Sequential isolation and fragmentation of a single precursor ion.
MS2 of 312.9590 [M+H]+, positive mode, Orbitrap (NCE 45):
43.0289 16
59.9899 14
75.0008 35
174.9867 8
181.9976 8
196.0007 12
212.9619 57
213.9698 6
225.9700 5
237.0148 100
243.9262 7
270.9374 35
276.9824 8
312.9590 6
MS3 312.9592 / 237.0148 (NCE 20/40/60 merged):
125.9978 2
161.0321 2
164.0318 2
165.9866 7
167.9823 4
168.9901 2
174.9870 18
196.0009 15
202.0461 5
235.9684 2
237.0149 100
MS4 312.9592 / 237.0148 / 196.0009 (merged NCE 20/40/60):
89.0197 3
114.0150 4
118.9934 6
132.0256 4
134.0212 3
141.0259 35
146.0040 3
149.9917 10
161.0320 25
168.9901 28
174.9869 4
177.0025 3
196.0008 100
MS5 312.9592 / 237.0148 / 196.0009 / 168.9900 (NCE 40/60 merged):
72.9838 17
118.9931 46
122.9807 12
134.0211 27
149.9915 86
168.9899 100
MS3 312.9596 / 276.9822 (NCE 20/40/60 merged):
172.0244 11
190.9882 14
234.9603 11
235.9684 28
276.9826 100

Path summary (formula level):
C8H5ClF3N4S2+, minus ClH gives C8H4F3N4S2+
1. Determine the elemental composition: C8H4ClF3N4S2
2. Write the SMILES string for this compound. Nc1nnc(Sc2ncc(C(F)(F)F)cc2Cl)s1
